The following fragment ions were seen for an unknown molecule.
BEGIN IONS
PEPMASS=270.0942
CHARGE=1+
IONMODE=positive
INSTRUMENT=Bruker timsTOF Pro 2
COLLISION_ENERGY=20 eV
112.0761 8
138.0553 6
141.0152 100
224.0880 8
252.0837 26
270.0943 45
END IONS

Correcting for [M+H]+, the parent compound comes out at 270.0942 - 1.0073 = 269.0869 Da.
Taking C13H13F2NO3 from the 22 candidates at 10 ppm (+2.1 ppm error, RDBE 7).
Top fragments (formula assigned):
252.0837 C13H12F2NO2+, loss of water (H2O)
224.0880 C12H12F2NO+, loss of formic acid (or H2O + CO) (CH2O2)
141.0152 C7H3F2O+, loss of C6H11NO2
138.0553 C7H8NO2+, loss of C6H6F2O
112.0761 C6H10NO+, loss of C7H4F2O2
Cleaved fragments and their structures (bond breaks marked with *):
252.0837 *C(=O)C1CCN(C(=O)c2c(F)cccc2F)C1C
224.0880 *C1CCN(C(=O)c2c(F)cccc2F)C1C
141.0152 *C(=O)c1c(F)cccc1F
138.0553 *C(=O)C1CCN(C(*)=O)C1C
ID: CC1C(C(=O)O)CCN1C(=O)c1c(F)cccc1F  FORMULA: C13H13F2NO3
